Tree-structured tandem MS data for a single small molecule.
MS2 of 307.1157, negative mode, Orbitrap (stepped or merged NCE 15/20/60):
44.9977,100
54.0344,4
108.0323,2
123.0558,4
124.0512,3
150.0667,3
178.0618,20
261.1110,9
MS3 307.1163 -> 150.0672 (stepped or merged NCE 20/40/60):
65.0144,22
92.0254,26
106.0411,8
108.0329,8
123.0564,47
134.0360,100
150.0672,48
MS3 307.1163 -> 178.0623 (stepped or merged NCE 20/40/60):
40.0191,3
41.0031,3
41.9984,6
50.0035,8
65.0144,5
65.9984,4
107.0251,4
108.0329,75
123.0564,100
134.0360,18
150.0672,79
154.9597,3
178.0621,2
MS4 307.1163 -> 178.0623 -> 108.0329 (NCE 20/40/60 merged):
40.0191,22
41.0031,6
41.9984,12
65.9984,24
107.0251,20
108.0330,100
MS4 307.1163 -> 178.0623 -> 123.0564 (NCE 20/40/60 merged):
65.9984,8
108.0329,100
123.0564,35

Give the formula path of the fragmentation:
C12H15N6O4- -(C5H7N3O3)-> C7H8N3O-
C12H15N6O4- -(C4H7N3O2)-> C8H8N3O2- -(C3H4NO)-> C5H4N2O-
C12H15N6O4- -(C4H7N3O2)-> C8H8N3O2- -(C2HNO)-> C6H7N2O-
Adduct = [M+HCOO]-
Formula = C11H14N6O2
Smiles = COc1ccnc(N2CC(O)(c3cnnn3C)C2)n1
